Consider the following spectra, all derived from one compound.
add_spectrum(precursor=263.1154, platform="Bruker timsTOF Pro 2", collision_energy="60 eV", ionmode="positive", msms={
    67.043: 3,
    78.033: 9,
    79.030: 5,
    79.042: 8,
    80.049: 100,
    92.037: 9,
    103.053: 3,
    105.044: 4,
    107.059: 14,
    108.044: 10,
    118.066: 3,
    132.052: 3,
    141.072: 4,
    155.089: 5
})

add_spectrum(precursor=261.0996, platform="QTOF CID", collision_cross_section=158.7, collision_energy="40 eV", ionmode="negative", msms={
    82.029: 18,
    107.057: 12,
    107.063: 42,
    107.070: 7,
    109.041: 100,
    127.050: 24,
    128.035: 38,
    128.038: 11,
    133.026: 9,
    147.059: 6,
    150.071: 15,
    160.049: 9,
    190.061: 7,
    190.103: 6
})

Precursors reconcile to 262.1081 from 263.1154 as [M+H]+, 262.1069 from 261.0996 as [M-H]-.
Question: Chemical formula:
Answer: C12H14N4O3
Question: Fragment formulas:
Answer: from the [M+H]+ precursor, 107.059 C6H7N2+, 105.044 C6H5N2+, 92.037 C5H4N2+, 79.030 C4H3N2+, 78.033 C5H4N+
Question: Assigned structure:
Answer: CCc1ncncc1C(=O)NC1CCC(=O)NC1=O
